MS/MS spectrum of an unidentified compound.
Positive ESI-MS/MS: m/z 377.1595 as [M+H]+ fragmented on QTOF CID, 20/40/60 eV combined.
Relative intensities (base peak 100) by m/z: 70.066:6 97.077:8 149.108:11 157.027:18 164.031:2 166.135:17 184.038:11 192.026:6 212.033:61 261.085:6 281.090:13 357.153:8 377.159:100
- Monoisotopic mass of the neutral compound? 376.1511
- Proposed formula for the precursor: C19H20F3N4O+
- What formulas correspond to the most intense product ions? 357.153 C19H19F2N4O+, 281.090 C14H12F3N2O+, 212.033 C10H5F3NO+, 184.038 C9H5F3N+, 97.077 C5H9N2+
- Which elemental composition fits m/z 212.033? C10H5F3NO+
- Loss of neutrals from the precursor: FH (hydrogen fluoride) to 357.153
- Are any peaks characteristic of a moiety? 70.066 = pyrrolinium (proline/pyrrolidine immonium)
- Proposed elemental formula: C19H19F3N4O
- Equivalents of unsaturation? 11
- Notes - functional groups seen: amide; benzene ring; indole; pyrrolidine; pyrazole; trifluoromethyl
- Structure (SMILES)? Cc1nn(C)cc1C1CCCN1C(=O)c1cc2ccc(C(F)(F)F)cc2[nH]1
